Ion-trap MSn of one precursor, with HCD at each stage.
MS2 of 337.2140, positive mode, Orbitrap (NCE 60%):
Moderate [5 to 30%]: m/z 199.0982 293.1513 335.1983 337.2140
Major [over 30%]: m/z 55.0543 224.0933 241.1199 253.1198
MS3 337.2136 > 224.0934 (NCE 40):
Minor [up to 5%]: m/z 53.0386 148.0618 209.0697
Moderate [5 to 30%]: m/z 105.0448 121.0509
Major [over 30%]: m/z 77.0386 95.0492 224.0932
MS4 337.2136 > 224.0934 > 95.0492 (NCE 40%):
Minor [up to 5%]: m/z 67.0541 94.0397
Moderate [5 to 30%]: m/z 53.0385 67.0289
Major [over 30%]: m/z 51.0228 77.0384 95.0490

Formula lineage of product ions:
C19H25N6+ -(C7H15N)-> C12H10N5+
Question: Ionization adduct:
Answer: [M+H]+
Question: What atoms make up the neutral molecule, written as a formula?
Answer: C19H24N6
Question: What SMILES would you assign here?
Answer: CC1CC(C)CN(c2nc(Nc3ccccc3)c3cnn(C)c3n2)C1
